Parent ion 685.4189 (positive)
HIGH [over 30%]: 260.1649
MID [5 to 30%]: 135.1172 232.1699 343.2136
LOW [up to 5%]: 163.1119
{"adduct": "[2M+H]+", "formula": "C19H26N4O2", "fragments": "343.2136 C19H27N4O2+, 260.1649 C16H22NO2+, 232.1699 C15H22NO+", "smiles": "O=C(Nc1cn[nH]c1)C1CCCN1C(=O)C12CC3CC(CC(C3)C1)C2", "instrument": "Bruker timsTOF Pro 2", "collision_energy": "40 eV", "ccs": "271.1"}
